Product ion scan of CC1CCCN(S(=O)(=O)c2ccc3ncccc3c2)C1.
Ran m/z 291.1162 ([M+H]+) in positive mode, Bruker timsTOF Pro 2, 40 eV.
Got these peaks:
large (> 30 %):
98.0967, 129.0579, 130.0654, 146.0607
medium (5–30 %):
145.0528
small (≤ 5 %):
118.0650, 128.0500, 194.0278
